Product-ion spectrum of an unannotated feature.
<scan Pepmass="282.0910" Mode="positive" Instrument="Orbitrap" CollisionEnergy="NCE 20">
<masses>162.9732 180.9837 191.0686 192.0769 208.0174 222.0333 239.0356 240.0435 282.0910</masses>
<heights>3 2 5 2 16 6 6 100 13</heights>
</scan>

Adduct [M+H]+ -> M = 282.0910 - 1.0073 = 281.0837 Da
Within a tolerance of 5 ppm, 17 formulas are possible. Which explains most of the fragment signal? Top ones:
C6H14F3N3O6 +0.9 ppm, 91%
C12H15N3O3S +1.1 ppm, 100%
C7H16ClN7OS +4.2 ppm, 95%
Top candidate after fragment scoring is C12H15N3O3S at +1.1 ppm with RDBE 7.
Given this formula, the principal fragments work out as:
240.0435 C9H10N3O3S+, loss of propene (C3H6)
239.0356 C9H9N3O3S+, loss of C3H7
222.0333 C9H8N3O2S+, loss of C3H8O
208.0174 C8H6N3O2S+, loss of C4H10O
191.0686 C9H9N3O2+, loss of C3H7OS
Proposed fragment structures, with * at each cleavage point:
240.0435 *[S+]([O-])c1ccc2nc(NC(=O)OC)[nH]c2c1
239.0356 *[S+]([O-])c1ccc2nc(NC(=O)OC)[nH]c2c1
222.0333 *[S+](*)c1ccc2nc(NC(=O)OC)[nH]c2c1
208.0174 *C(=O)Nc1nc2ccc([S+](*)[O-])cc2[nH]1
What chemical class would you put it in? Organoheterocyclic compounds / Benzimidazoles
Name: Ricobendazole; Formula: C12H15N3O3S; SMILES: C(CC)[S+]([O-])c1ccc2nc(NC(=O)OC)[nH]c2c1
